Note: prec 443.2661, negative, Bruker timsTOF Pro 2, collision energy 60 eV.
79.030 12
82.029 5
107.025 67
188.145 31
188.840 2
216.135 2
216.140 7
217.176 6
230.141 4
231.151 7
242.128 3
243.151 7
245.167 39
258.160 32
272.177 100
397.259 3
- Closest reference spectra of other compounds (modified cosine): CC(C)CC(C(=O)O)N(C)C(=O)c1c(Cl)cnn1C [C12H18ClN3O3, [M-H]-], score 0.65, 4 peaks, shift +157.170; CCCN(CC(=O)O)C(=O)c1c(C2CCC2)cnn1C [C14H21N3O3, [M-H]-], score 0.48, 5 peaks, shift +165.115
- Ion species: [M+HCOO]-
- Formulas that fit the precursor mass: C23H34N4O2 (-0.7 ppm), C17H40Cl2N6 (-3.1 ppm), C17H39ClN4O4 (+4.8 ppm), C26H38OS (+8.9 ppm), C20H38N4O2S (-9.2 ppm); 39 CHNOPSFCl formulas within 10 ppm
- Empirical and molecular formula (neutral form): C23H34N4O2
- Major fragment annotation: 272.177 C16H22N3O-; 258.160 C15H20N3O-; 107.025 C5H3N2O-
- Seeing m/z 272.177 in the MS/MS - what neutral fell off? C8H13NO3
- Annotated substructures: amide, pyrazole
- SMILES: CN(C(=O)c1cnn(CC(=O)NC2CCCCC2)c1)C1C2CC3CC(C2)CC1C3
